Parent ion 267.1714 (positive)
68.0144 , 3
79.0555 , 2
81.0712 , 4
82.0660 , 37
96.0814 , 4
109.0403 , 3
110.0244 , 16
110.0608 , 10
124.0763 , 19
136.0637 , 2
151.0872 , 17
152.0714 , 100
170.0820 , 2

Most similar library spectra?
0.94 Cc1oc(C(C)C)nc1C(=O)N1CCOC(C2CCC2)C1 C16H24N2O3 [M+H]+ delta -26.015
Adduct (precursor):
[M+H]+
What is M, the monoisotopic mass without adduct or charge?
266.1630
What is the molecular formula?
C14H22N2O3
Major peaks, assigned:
152.0714 C8H10NO2+; 151.0872 C8H11N2O+; 124.0763 C7H10NO+; 110.0608 C6H8NO+; 110.0244 C5H4NO2+; 96.0814 C6H10N+; 82.0660 C5H8N+; 81.0712 C6H9+
Assign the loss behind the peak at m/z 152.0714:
C6H13NO
What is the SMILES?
Cc1oc(C(C)C)nc1C(=O)NC1COCC1(C)C
Instrument:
Bruker timsTOF Pro 2
CE:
40 eV
